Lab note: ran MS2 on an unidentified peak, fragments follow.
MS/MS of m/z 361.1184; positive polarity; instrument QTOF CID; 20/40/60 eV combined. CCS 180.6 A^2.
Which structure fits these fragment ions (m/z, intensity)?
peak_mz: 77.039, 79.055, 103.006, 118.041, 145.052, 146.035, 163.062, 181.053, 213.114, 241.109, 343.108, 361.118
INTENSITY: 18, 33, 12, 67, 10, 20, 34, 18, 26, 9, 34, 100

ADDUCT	[M+H]+
FORMULA	C16H17ClN6O2
SMILES	c1(C(=O)NC2CC(Cn3cc(Cl)cn3)CC2O)ccn2ccnc2n1
